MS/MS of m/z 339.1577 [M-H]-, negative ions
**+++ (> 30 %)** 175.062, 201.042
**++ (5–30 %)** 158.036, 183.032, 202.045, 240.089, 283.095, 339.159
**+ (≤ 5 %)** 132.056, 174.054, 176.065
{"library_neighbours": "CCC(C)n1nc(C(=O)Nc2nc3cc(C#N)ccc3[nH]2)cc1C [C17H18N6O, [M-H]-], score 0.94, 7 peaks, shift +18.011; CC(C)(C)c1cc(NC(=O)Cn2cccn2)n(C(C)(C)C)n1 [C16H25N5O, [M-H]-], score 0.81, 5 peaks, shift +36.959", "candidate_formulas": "C17H20N6O2 (+0.6 ppm), C25H21F (+6.6 ppm), C12H26FN4O4P (-7.6 ppm); 45 CHNOPSFCl formulas within 10 ppm", "formula": "C17H20N6O2", "fragments": "283.095 C13H11N6O2-, 201.042 C9H5N4O2-, 175.062 C8H7N4O-", "smiles": "CCC(C)n1nc(C(=O)Nc2nc3cc(C(N)=O)ccc3[nH]2)cc1C", "name": "2-[1-(butan-2-yl)-5-methyl-1H-pyrazole-3-amido]-1H-1,3-benzodiazole-5-carboxamide", "instrument": "Bruker timsTOF Pro 2", "collision_energy": "40 eV", "ccs": "196.6"}
